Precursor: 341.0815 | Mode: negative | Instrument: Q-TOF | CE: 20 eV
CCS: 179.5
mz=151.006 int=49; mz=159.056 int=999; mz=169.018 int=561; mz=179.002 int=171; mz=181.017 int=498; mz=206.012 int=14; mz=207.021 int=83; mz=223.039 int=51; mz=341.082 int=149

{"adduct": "[M-H]-", "neutral_mass": "342.0884", "candidate_formulas": "C17H15ClN4O2 (+1.2 ppm), C8H16F5N4O3P (+2.2 ppm), C15H14N6O2S (-3.3 ppm); 103 CHNOPSFCl formulas within 10 ppm", "formula": "C17H15ClN4O2", "name": "2-{[(5-benzyl-1,3,4-oxadiazol-2-yl)methyl]amino}-5-chlorobenzamide", "smiles": "c1(Cc2ccccc2)nnc(CNc2ccc(Cl)cc2C(N)=O)o1"}
